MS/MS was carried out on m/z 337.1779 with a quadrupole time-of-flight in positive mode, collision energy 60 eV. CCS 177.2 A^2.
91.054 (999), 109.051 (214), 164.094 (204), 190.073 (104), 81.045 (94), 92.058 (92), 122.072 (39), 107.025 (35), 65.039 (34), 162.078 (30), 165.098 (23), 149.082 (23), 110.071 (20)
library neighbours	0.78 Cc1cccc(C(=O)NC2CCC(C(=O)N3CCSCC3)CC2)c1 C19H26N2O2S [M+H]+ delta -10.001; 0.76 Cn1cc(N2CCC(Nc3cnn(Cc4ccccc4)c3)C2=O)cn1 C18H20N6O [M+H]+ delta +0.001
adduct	[M+H]+
formula	C18H20N6O
groups	lactam, benzene ring, pyrimidine
smiles	Cc1nc2ncnn2c(NC2CC(=O)N(Cc3ccccc3)C2)c1C
